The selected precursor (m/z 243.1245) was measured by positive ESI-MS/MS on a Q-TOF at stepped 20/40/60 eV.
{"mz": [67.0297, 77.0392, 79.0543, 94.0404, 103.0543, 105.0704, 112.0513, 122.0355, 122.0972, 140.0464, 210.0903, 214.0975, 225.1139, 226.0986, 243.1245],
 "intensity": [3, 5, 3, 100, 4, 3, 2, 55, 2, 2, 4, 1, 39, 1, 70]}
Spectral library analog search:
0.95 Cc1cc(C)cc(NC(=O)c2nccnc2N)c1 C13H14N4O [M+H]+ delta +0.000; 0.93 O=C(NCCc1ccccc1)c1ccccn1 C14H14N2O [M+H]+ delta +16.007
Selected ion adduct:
[M+H]+
Neutral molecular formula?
C13H14N4O
Signature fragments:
77.0392 = phenyl
What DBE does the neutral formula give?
9
Elucidated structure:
CCc1cccc(NC(=O)c2nccnc2N)c1
